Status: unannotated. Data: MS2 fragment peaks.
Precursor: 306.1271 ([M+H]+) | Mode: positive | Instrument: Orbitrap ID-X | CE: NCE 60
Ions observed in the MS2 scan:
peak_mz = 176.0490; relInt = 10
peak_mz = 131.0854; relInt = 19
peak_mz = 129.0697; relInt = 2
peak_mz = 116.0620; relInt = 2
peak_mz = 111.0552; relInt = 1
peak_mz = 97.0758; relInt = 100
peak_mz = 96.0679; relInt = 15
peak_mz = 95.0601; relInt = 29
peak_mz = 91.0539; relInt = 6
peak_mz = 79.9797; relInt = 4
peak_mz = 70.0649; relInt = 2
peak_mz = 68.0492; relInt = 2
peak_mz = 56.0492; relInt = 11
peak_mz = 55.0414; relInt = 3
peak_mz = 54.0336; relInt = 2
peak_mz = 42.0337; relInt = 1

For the [M+H]+ case the neutral comes to 306.1271 - 1.0073 = 305.1198 Da.
Exam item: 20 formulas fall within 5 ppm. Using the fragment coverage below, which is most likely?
C15H19N3O2S +0.1 ppm, 100%
C13H13F2N7 -0.7 ppm, 98%
C12H20FN3O3S -3.7 ppm, 99%
C10H14F3N7O -4.5 ppm, 98%
C15H19N3O2S (+0.1 ppm, RDBE 8) gives the best fit to the product ions.
Main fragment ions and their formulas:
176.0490 C5H10N3O2S+, loss of C10H10
131.0854 C10H11+, loss of C5H9N3O2S
97.0758 C5H9N2+, loss of C10H11NO2S
96.0679 C5H8N2+, loss of C10H12NO2S
95.0601 C5H7N2+, loss of C10H13NO2S
91.0539 C7H7+, loss of C8H13N3O2S; benzyl/tropylium
56.0492 C3H6N+, loss of C12H14N2O2S
Fragment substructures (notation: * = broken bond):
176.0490 *NS(=O)(=O)c1c(C)cnn1C
131.0854 *C1CCc2cc(C)ccc21
97.0758 *c1c(C)cnn1C
96.0679 *c1c(C)cnn1C
We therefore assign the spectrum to Cc1ccc2c(c1)CCC2NS(=O)(=O)c1c(C)cnn1C, a compound of formula C15H19N3O2S.
